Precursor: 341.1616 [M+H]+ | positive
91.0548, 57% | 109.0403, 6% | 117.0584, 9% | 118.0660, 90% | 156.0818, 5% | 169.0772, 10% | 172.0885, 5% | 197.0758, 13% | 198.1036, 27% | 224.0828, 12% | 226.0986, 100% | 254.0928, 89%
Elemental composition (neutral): C18H20N4O3
Name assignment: N-{[3-(furan-3-yl)-1,2,4-oxadiazol-5-yl]methyl}-2-[(morpholin-4-yl)methyl]aniline
SMILES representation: c1ccc(NCc2nc(-c3ccoc3)no2)c(CN2CCOCC2)c1
Instrument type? Bruker timsTOF Pro 2
Collision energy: 20/40/60 eV combined
